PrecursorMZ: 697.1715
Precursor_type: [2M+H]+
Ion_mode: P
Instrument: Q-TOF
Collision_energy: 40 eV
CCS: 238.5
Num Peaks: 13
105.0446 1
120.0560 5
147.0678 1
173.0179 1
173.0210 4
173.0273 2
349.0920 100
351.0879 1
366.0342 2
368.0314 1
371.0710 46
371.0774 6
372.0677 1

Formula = C16H11F3N4O2
Fragments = 173.0210 C8H4F3O+, 120.0560 C6H6N3+
Smiles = c1(-c2noc(CNC(=O)c3ccc(C(F)(F)F)cc3)n2)ccccn1
